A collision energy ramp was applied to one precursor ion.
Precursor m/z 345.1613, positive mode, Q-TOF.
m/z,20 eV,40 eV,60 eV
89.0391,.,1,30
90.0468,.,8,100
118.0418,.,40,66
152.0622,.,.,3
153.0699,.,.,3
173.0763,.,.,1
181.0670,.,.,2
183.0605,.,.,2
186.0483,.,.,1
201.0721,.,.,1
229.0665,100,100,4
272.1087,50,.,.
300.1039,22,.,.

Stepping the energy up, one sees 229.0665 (C14H10FO2+) lose its lead to 90.0468 (C7H6+).
- Adduct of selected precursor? [M+H]+
- Which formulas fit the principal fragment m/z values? 300.1039 C17H15FNO3+, 272.1087 C16H15FNO2+, 229.0665 C14H10FO2+, 118.0418 C8H6O+, 90.0468 C7H6+, 89.0391 C7H5+
- Top-ranked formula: C19H21FN2O3
- Give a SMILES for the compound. CC(NC(=O)c1cccc(COc2cccc(F)c2)c1)C(=O)N(C)C
